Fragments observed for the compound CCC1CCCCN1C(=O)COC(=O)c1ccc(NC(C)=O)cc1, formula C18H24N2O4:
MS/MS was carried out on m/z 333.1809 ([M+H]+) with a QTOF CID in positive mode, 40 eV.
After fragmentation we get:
STRONG, 30-100% | 120.045 [C7H6NO+] 162.055 [C9H8NO2+]
MEDIUM, 5-30% | 121.029 [C7H5O2+] 92.049 [C6H6N+]
CCS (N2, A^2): 186.4
